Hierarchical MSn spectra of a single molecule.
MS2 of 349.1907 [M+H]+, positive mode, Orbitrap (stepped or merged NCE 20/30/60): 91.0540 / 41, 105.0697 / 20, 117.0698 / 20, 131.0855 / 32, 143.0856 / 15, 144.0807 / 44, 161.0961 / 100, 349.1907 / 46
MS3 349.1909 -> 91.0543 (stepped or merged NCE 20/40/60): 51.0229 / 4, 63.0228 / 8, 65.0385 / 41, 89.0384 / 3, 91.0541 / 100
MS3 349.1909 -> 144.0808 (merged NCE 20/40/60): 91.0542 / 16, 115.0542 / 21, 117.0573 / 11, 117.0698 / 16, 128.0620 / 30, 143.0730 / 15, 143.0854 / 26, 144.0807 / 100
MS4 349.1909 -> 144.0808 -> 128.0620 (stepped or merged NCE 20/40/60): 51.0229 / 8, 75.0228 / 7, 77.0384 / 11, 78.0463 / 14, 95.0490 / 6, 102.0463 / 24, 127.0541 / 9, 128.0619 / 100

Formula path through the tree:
C22H25N2O2+ -(C15H18N2O2)-> C7H7+
C22H25N2O2+ -(C12H15NO2)-> C10H10N+ -(H2N)-> C10H8+
Formula	C22H24N2O2
Smiles	O=C(NCCc1c[nH]c2ccccc12)C1(c2ccccc2)CCOCC1
